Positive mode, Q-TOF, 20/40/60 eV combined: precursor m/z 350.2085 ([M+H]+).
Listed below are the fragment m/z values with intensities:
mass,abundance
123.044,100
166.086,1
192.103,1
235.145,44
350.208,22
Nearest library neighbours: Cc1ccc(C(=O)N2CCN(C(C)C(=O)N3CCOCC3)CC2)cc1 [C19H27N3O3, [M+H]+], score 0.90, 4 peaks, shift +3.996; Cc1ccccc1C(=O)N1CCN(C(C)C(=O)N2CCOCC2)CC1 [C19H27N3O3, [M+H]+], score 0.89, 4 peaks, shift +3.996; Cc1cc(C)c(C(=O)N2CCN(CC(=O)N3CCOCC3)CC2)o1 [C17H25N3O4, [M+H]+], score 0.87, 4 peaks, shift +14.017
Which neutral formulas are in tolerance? C21H26F3N (-1.5 ppm), C18H27N3O4 (+3.1 ppm), C16H29F2N3OS (+3.7 ppm); 28 CHNOPSFCl formulas within 10 ppm
Assigned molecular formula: C18H27N3O4
Product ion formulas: 235.145 C13H19N2O2+, 123.044 C7H7O2+
SMILES: Cc1coc(C)c1C(=O)N1CCN(C(C)C(=O)N2CCOCC2)CC1
